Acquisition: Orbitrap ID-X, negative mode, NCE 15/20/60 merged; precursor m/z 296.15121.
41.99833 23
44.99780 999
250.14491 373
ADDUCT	[M+HCOO]-
NEUTRAL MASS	251.1521
CANDIDATE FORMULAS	C7H21N7OS (+0.7 ppm), C11H22FNO4 (-1.1 ppm), C14H21NO3 (+3.4 ppm), C12H23F2NS (+4.3 ppm)
FORMULA	C14H21NO3
FRAGMENTS	250.14491 C14H20NO3-
RDBE	5
SMILES	COc1cccc(C(=O)NC(CO)CC(C)C)c1
NAME	N-(1-hydroxy-4-methylpentan-2-yl)-3-methoxybenzamide
